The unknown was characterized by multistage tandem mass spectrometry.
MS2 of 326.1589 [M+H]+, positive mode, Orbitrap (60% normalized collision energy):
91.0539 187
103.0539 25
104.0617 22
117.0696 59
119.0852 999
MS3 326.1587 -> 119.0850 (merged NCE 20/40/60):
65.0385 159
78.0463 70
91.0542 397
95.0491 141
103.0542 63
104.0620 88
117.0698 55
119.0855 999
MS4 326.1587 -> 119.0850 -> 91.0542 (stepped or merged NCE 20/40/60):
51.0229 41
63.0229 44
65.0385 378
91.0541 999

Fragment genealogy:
C15H19F3N5+ -(C6H8F3N5)-> C9H11+ -(C2H4)-> C7H7+
Formula: C15H18F3N5
Smiles: N1CCCC1(c1nnn(Cc2c(C)cccc2C)n1)C(F)(F)F
